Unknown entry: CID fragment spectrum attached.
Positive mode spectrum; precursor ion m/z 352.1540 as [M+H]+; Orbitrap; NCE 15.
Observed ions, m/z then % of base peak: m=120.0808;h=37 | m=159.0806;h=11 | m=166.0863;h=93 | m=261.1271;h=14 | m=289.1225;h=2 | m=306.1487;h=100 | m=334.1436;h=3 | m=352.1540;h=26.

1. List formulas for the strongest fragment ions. 306.1487 C20H20NO2+; 166.0863 C9H12NO2+; 120.0808 C8H10N+
2. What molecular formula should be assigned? C21H21NO4
3. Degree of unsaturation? 12
4. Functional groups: carboxylic acid; amide; benzene ring; furan
5. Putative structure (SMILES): Cc1cc2occ(CC(=O)NC(Cc3ccccc3)C(=O)O)c2cc1C
